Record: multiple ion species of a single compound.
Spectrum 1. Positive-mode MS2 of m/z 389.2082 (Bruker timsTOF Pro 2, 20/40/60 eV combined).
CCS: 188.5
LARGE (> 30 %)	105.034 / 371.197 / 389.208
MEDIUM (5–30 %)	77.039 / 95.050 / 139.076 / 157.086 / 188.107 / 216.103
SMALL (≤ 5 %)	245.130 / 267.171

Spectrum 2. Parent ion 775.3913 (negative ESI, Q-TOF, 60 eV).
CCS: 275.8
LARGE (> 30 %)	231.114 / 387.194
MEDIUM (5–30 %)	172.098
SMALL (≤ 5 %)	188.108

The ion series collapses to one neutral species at 388.2009 from 389.2082 as [M+H]+, 388.1993 from 775.3913 as [2M-H]-.
Formula: C21H28N2O5
Fragments: from the [M+H]+ precursor, 371.197 C21H27N2O4+; 216.103 C13H14NO2+; 105.034 C7H5O+; 95.050 C6H7O+; 77.039 C6H5+
Smiles: O=C(NCC(C(=O)O)C1CCOCC1)C1CCCN(C(=O)c2ccccc2)C1
